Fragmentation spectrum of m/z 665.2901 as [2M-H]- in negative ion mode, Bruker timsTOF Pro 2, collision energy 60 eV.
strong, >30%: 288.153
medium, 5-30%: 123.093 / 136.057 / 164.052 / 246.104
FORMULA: C17H20FN3O3
FRAGMENTS: 164.052 C9H7FNO-, 136.057 C8H7FN-
SMILES: Fc1ccc(C(NC(=O)c2cn(C(C)C)nc2C)C(=O)O)cc1C
NAME: 2-(4-fluoro-3-methylphenyl)-2-{[3-methyl-1-(propan-2-yl)-1H-pyrazol-4-yl]formamido}acetic acid
